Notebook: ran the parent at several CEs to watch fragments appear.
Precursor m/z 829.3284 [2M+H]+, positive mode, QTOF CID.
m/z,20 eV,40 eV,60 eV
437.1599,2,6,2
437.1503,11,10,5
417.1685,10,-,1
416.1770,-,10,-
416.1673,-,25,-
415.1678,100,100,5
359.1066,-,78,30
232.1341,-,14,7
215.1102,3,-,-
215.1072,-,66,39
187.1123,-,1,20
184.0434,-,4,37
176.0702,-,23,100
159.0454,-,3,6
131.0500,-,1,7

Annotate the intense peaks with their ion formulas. 232.1341 C14H18NO2+; 215.1072 C14H15O2+; 187.1123 C13H15O+; 184.0434 C8H10NO2S+; 176.0702 C10H10NO2+
Give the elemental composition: C22H26N2O4S
Structure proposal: c12ccccc1OC(C)(C)CC21CC1C(=O)NC(C)c1cccc(S(N)(=O)=O)c1
